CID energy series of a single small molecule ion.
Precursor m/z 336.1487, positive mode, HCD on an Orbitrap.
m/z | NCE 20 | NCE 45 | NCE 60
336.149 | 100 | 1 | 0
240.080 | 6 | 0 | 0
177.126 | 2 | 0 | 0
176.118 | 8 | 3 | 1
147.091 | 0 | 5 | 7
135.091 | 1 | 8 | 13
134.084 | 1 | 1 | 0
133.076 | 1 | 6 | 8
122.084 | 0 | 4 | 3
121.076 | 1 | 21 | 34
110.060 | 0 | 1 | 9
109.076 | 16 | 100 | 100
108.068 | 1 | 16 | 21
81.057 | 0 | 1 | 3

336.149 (C15H22N5O2S+) rules the low-energy spectrum, and 109.076 (C6H9N2+) rules the high-energy one.
1. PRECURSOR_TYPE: [M+H]+
2. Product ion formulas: 135.091 C8H11N2+; 121.076 C7H9N2+; 109.076 C6H9N2+; 108.068 C6H8N2+
3. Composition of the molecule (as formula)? C15H21N5O2S
4. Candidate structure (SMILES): Cc1ccnc(N2CCN(S(=O)(=O)c3c(C)cnn3C)CC2)c1
5. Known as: 1-[(1,4-dimethyl-1H-pyrazol-5-yl)sulfonyl]-4-(4-methylpyridin-2-yl)piperazine
